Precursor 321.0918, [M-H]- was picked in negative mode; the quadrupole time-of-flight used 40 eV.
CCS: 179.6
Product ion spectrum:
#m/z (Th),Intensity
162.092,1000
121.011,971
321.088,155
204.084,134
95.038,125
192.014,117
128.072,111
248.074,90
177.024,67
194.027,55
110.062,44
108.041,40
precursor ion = C15H17N2O4S-
formula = C15H18N2O4S
rdbe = 8
groups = amide, benzene ring
smiles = Cc1cc(CS(=O)(=O)CC(=O)NC(C)c2ccccc2)no1
